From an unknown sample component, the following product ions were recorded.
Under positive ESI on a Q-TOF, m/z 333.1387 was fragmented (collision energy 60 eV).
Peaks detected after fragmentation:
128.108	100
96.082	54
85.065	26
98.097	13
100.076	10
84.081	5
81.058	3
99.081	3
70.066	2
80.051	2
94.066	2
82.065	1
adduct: [M+H]+
formula: C16H20N4O2S
smiles: COC1CCCN(Cc2nnc(C(=O)Nc3ccccc3)s2)C1
